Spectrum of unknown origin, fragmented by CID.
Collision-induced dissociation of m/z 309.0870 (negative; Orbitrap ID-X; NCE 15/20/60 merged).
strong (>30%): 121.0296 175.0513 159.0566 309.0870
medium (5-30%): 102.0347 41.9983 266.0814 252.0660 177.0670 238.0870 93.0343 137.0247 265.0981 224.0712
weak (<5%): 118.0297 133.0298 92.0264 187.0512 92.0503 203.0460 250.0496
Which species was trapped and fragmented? [M-H]-
Neutral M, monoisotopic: 310.0954
Elemental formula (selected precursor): C17H13N2O4-
What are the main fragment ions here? 175.0513 C9H7N2O2-; 159.0566 C9H7N2O-; 121.0296 C7H5O2-
Fragment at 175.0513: C9H7N2O2-
From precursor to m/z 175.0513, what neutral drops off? C8H6O2
Signature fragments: 41.9983 = cyanate
Formula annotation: C17H14N2O4
Sum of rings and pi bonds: 12
Q: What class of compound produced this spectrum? Benzodiazepines / 1,4-benzodiazepines
Classify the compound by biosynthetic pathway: Alkaloids > Anthranilic acid alkaloids
Annotated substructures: lactam; phenol; benzene ring; epoxide
Give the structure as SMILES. CN1C(=O)c2ccccc2NC(=O)C12OC2c1cccc(O)c1
Compound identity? (-)-Cyclopenol
Top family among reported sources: Trichocomaceae
